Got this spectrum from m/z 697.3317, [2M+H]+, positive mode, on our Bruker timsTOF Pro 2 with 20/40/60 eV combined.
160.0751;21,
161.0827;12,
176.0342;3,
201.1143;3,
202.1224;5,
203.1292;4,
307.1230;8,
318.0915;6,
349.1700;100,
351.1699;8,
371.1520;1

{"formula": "C17H24N4O2S", "fragments": "203.1292 C11H15N4+; 201.1143 C11H13N4+; 161.0827 C8H9N4+", "rdbe": "8", "smiles": "CC(C)n1cnnc1-c1ccccc1NS(=O)(=O)CC1CCCC1"}
